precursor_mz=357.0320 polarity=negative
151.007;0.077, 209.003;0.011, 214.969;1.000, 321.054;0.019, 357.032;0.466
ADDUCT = [M-H]-
CANDIDATE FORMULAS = C14H15ClN2O5S (+0.7 ppm), C11H13ClF2N2O7 (+3.7 ppm), C20H10ClF3O (+5.7 ppm), C11H15FO10S (+6.4 ppm), C13H12FN2O7P (+7.4 ppm); 161 CHNOPSFCl formulas within 10 ppm
FORMULA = C14H15ClN2O5S
NAME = 4-[(2-chloro-4-cyanobenzenesulfonamido)methyl]oxane-4-carboxylic acid
SMILES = N#Cc1ccc(S(=O)(=O)NCC2(C(=O)O)CCOCC2)c(Cl)c1
INSTRUMENT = Bruker timsTOF Pro 2
COLLISION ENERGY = 20 eV
CCS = 174.9
